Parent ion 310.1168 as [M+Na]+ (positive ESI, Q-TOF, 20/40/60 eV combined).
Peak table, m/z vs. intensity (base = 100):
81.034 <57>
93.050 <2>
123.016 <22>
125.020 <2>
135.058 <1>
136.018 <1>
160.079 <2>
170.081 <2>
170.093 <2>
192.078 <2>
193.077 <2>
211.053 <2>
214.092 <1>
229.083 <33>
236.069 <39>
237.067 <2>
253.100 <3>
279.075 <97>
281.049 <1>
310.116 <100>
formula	C15H17N3O3
smiles	CNC(=O)NC(=O)CN(Cc1ccco1)c1ccccc1
